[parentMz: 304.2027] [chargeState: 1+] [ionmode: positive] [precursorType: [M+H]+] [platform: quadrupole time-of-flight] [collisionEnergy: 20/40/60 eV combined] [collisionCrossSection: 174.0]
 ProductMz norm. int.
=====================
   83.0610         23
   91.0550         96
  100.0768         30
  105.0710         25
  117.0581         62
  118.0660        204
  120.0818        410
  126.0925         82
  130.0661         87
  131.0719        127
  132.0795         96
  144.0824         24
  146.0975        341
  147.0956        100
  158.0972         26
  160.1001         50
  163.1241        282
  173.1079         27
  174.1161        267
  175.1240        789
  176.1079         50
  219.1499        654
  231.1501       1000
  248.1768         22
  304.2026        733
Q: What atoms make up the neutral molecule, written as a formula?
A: C17H25N3O2
Q: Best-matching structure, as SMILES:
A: CCC(=O)NCc1ccccc1N1CCN(C(=O)CC)CC1
